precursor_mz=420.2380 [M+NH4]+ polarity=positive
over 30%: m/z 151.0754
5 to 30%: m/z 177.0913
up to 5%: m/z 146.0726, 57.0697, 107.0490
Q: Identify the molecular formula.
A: C23H30O6
Q: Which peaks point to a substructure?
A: 107.0490 = hydroxybenzyl; 57.0697 = butyl cation
Q: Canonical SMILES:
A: COc1ccc(CCC(O)c2cccc(OCC(=O)OC(C)(C)C)c2)cc1OC
Q: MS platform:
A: Orbitrap ID-X
Q: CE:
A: 60% (normalized)
